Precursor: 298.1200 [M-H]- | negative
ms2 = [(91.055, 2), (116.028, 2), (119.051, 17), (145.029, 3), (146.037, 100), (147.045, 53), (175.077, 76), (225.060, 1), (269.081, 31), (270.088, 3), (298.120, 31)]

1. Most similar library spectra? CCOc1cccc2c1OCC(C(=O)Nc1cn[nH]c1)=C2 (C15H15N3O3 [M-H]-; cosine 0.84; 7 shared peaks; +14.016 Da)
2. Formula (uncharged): C16H17N3O3
3. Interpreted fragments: 269.081 C14H11N3O3-; 175.077 C11H11O2-; 147.045 C9H7O2-; 146.037 C7H4N3O-; 119.051 C8H7O-
4. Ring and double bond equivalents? 10
5. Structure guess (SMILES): CCOc1cccc2c1OCC(C(=O)Nc1cnn(C)c1)=C2
6. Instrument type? Bruker timsTOF Pro 2
7. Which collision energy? stepped 20/40/60 eV
8. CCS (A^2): 188.2
